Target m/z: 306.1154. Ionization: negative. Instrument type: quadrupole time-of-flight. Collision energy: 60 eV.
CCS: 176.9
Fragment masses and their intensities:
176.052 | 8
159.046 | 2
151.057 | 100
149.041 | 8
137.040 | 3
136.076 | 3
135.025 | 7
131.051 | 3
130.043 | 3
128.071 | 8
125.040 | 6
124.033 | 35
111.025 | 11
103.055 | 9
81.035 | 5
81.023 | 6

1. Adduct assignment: [M-H]-
2. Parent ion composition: C16H17FNO4-
3. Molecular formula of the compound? C16H18FNO4
4. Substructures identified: carboxylic acid, amide, benzene ring, aryl fluoride
5. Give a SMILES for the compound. O=C(NC(CC1CC1)C(=O)O)C1COc2cc(F)ccc2C1
6. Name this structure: 3-cyclopropyl-2-[(7-fluoro-3,4-dihydro-2H-1-benzopyran-3-yl)formamido]propanoic acid
